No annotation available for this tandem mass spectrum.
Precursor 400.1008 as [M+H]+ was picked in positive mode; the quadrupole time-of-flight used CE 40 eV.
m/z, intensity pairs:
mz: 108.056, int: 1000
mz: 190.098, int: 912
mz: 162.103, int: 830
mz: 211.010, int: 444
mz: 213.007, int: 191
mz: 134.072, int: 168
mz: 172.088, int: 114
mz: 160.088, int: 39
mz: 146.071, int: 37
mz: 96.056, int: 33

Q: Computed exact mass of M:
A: 399.0921
Q: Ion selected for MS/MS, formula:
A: C19H19ClN5OS+
Q: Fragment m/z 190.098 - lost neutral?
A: C9H7ClN2S
Q: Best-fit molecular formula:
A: C19H18ClN5OS
Q: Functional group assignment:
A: amide; benzene ring; piperidine; thiazole; aryl chloride
Q: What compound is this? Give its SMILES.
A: O=C(Nc1nc(-c2ccccc2Cl)cs1)C1CCN(c2cnccn2)CC1
Q: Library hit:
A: N-[4-(2-chlorophenyl)-1,3-thiazol-2-yl]-1-(pyrazin-2-yl)piperidine-4-carboxamide
